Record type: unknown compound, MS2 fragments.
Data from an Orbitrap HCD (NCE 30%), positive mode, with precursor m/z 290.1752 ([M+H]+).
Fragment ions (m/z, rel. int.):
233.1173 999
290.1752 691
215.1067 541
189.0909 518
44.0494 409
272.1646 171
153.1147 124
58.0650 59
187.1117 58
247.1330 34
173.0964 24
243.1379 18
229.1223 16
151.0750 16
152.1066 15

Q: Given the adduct [M+H]+, what is the neutral mass? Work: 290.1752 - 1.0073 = 289.1679 Da.
How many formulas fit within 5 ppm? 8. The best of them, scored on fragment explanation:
C17H23NO3 +0.4 ppm, 100%
C15H25F2NS +1.2 ppm, 50%
C7H21F2N7O3 +1.8 ppm, 99%
C12H24ClN5O +3.4 ppm, 39%
C11H24N5O2P +4.0 ppm, 59%
Top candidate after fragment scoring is C17H23NO3 at +0.4 ppm with RDBE 7.
Identify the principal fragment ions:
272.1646 C17H22NO2+, loss of water (H2O)
247.1330 C15H19O3+, loss of C2H5N
233.1173 C14H17O3+, loss of C3H7N
215.1067 C14H15O2+, loss of C3H9NO
189.0909 C12H13O2+, loss of C5H11NO
187.1117 C13H15O+, loss of C4H9NO2
153.1147 C9H15NO+, loss of C8H9O2
58.0650 C3H8N+, loss of C14H16O3
44.0494 C2H6N+, loss of C15H18O3
Explained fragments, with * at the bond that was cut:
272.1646 *C1CCC23CCN(C)Cc4ccc(OC)c(c42)OC3C1
Top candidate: Lycoramine, C17H23NO3, SMILES COc1ccc2c3c1OC1CC(O)CCC31CCN(C)C2
Natural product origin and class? Alkaloids / Tyrosine alkaloids
Usual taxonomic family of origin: Amaryllidaceae
